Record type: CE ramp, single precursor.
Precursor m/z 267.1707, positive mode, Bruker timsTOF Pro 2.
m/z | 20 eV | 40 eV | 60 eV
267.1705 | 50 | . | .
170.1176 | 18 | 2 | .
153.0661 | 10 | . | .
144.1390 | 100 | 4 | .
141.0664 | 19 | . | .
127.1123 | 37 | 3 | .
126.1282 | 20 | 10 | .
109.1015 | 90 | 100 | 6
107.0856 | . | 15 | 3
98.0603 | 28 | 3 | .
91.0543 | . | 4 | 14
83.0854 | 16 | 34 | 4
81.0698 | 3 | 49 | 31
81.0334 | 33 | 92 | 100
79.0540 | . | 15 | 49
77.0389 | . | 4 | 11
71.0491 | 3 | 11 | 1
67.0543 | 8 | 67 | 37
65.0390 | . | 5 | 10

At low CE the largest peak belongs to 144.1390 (C8H18NO+); by high CE, 81.0334 (C5H5O+) is largest.
Precursor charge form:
[M+H]+
Major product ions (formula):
170.1176 C9H16NO2+, 144.1390 C8H18NO+, 141.0664 C6H9N2O2+, 127.1123 C8H15O+, 126.1282 C8H16N+, 109.1015 C8H13+, 107.0856 C8H11+, 98.0603 C5H8NO+
Elemental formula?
C14H22N2O3
SMILES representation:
CC(C)C1OCCC1CNC(=O)NCc1ccoc1
Known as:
1-[(furan-3-yl)methyl]-3-{[(2R,3R)-2-(propan-2-yl)oxolan-3-yl]methyl}urea
